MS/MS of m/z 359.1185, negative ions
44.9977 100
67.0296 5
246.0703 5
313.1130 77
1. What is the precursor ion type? [M+HCOO]-
2. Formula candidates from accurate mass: C8H20ClFN8S (-0.4 ppm), C16H18N4OS (+0.5 ppm), C13H25ClFO3P (-3.5 ppm), C14H25Cl2FO2 (-4.0 ppm); 22 CHNOPSFCl formulas within 5 ppm
3. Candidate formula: C16H18N4OS
4. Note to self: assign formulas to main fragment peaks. 313.1130 C16H17N4OS-, 246.0703 C12H12N3OS-, 67.0296 C3H3N2-
5. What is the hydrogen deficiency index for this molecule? 10
6. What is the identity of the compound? N-[2-(1H-pyrazol-1-yl)ethyl]-3-(1H-pyrrol-1-yl)-3-(thiophen-3-yl)propanamide
7. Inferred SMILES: O=C(CC(c1ccsc1)n1cccc1)NCCn1cccn1
8. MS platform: Orbitrap ID-X
9. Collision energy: NCE 20
